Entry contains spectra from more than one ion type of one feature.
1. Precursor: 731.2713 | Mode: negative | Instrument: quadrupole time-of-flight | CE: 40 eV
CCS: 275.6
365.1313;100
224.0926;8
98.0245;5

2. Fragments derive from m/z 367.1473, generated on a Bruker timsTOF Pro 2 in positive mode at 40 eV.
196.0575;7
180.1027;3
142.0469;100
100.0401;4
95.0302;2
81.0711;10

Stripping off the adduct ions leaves 366.1393 from 731.2713 as [2M-H]-, 366.1400 from 367.1473 as [M+H]+.
Formula	C18H20F2N2O4
Fragments	from the [M+H]+ precursor, 196.0575 C10H8F2NO+; 142.0469 C7H6F2N+; 100.0401 C4H6NO2+; 81.0711 C6H9+
Smiles	O=C(O)C1CCC(NC(=O)C2CC(=O)N(c3ccc(F)cc3F)C2)CC1
